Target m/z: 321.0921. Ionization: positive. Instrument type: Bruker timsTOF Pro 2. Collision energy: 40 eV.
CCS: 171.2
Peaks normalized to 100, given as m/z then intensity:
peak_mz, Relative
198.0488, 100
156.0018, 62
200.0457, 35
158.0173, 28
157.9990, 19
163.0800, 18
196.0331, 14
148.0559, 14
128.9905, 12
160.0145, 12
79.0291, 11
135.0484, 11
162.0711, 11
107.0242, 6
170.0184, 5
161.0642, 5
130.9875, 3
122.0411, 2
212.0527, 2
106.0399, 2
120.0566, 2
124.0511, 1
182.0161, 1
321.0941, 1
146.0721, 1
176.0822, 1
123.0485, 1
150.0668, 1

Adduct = [M+H]+
Formula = C15H14ClFN4O
Smiles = O=C(NC1CCN(c2ccc(Cl)c(F)c2)C1)c1cnccn1
